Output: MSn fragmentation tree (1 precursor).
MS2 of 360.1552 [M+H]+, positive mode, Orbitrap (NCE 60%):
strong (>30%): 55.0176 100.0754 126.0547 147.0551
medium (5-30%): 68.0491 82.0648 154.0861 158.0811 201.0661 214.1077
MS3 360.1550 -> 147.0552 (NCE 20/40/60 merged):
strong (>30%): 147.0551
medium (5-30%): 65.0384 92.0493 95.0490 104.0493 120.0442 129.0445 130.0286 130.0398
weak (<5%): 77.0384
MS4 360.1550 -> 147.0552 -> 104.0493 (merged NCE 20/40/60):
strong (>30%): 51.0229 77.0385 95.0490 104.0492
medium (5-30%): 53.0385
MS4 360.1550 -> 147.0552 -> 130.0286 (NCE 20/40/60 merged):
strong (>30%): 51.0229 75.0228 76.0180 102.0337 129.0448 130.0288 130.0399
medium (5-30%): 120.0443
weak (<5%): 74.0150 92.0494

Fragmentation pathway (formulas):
C18H22N3O5+ -(C10H15NO4)-> C8H7N2O+ -(CHNO)-> C7H6N+
C18H22N3O5+ -(C10H15NO4)-> C8H7N2O+ -(H3N)-> C8H4NO+
Q: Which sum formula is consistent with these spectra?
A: C18H21N3O5
Q: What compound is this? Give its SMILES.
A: COC(=O)C1CC(OC)CN1C(=O)CCn1cnc2ccccc2c1=O
